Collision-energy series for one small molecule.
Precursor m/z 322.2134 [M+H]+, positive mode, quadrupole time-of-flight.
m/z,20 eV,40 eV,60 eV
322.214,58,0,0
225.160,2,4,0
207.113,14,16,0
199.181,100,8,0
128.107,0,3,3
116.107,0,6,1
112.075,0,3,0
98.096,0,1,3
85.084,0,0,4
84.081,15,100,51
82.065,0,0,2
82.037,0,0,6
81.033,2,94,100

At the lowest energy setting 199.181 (C11H23N2O+) is the base peak; at the highest, 81.033 (C5H5O+) is.
What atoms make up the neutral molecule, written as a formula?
C17H27N3O3
Exam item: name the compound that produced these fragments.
2-[(2,6-dimethylmorpholin-4-yl)methyl]-N-[(furan-2-yl)methyl]pyrrolidine-1-carboxamide
Translate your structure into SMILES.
C1CCN(C(=O)NCc2ccco2)C1CN1CC(C)OC(C)C1
